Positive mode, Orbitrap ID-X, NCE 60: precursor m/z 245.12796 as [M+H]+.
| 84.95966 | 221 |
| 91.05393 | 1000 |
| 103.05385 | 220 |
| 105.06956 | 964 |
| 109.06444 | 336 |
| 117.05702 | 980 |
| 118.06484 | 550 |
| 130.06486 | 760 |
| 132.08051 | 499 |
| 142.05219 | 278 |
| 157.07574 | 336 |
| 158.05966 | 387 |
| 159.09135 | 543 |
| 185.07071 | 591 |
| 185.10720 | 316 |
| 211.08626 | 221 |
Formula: C14H16N2O2
Fragments: 185.07071 C11H9N2O+, 159.09135 C10H11N2+, 91.05393 C7H7+
Smiles: Cc1ccc(-n2ncc(C(=O)O)c2C(C)C)cc1
